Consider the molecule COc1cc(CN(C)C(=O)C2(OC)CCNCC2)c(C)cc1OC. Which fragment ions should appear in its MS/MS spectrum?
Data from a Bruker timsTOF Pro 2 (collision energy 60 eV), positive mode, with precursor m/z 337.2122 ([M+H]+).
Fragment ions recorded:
strong (>30%): 165.092 [C10H13O2+] 121.066 [C8H9O+] 107.050 [C7H7O+]
medium (5-30%): 120.058 [C8H8O+] 91.055 [C7H7+] 149.060 [C9H9O2+] 105.071 [C8H9+] 150.068 [C9H10O2+] 104.063 [C8H8+] 79.055 [C6H7+] 77.039 [C6H5+] 119.050 [C8H7O+] 103.055 [C8H7+] 135.045 [C8H7O2+] 132.057 [C9H8O+] 78.047 [C6H6+]
weak (<5%): 94.078 [C7H10+] 133.065 [C9H9O+] 93.070 [C7H9+]
CCS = 183.1
